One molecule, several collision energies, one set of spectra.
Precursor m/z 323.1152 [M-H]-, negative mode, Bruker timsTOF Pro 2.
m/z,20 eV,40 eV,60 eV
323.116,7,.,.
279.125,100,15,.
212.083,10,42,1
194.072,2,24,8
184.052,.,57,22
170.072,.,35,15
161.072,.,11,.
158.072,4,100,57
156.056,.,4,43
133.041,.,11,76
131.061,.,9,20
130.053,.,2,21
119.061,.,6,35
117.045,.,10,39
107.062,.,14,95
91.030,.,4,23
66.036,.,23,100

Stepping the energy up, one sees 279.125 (C16H15N4O-) lose its lead to 66.036 (C4H4N-).
What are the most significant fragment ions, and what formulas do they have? 279.125 C16H15N4O-; 212.083 C12H10N3O-; 194.072 C12H8N3-; 184.052 C10H6N3O-; 170.072 C10H8N3-; 161.072 C9H9N2O-; 158.072 C9H8N3-; 156.056 C9H6N3-. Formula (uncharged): C17H16N4O3. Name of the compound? 1-{3-[3-(1H-pyrrol-1-yl)propanamido]phenyl}-1H-pyrazole-3-carboxylic acid. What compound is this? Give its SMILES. c1ccn(CCC(=O)Nc2cccc(-n3ccc(C(=O)O)n3)c2)c1.
